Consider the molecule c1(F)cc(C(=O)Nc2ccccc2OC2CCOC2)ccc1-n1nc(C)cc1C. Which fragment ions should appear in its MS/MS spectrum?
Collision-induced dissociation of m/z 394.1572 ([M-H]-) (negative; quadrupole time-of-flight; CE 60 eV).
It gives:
134.0245	100 <C7H4NO2->
153.0447	3 <C10H5N2->
154.0518	4
169.0774	6 <C11H9N2->
189.0826	3 <C11H10FN2->
271.0752	4
CCS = 202.4
